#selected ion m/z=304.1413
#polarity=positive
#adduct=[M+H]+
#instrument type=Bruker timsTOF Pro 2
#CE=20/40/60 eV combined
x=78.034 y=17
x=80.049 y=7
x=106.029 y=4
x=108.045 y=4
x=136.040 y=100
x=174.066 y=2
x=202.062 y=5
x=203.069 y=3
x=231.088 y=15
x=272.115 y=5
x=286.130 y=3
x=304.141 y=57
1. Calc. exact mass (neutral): 303.1331
2. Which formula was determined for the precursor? C14H18N5O3+
3. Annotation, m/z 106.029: C6H4NO+
4. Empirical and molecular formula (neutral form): C14H17N5O3
5. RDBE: 9
6. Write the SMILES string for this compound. c1(C(=O)Nc2cnn(CC(=O)N(C)C)c2)cccnc1OC
